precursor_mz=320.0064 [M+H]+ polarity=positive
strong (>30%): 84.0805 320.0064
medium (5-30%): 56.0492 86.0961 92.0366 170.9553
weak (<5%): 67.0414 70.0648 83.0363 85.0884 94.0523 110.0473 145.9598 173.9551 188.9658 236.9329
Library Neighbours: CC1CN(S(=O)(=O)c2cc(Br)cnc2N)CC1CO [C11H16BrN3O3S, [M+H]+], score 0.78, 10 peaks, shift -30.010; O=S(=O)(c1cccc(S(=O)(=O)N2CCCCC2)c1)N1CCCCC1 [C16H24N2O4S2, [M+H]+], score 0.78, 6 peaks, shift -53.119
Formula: C10H14BrN3O2S
Diagnostic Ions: 84.0805 = tetrahydropyridinium (piperidine type)
Smiles: Nc1ncc(Br)cc1S(=O)(=O)N1CCCCC1
Instrument: Orbitrap ID-X, MSn scans merged into one pseudo-MS2
Collision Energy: NCE 15/20/30/40/60 merged
